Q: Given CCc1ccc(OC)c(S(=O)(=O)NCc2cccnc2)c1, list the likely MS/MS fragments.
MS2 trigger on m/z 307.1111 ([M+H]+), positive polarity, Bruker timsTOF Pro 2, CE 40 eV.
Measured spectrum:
77.039; I=67 (C6H5+) | 79.042; I=351 (C5H5N+) | 79.054; I=98 (C6H7+) | 80.050; I=154 (C5H6N+) | 92.050; I=382 (C6H6N+) | 103.054; I=56 (C8H7+) | 105.070; I=169 (C8H9+) | 107.061; I=999 (C6H7N2+)
